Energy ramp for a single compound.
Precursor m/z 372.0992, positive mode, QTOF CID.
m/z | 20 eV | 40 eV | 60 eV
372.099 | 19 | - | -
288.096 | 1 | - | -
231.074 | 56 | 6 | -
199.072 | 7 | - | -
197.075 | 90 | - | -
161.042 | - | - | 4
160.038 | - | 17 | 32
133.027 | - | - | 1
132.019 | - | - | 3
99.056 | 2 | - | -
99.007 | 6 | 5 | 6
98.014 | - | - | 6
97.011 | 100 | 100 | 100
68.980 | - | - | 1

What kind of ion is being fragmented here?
[M+H]+
Exercise: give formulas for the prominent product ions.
231.074 C10H10F3N2O+, 160.038 C7H5F3N+
Composition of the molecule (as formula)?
C16H16F3N3O2S
Predicted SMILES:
CN(CC(=O)NCc1cccs1)CC(=O)Nc1ccc(F)c(F)c1F
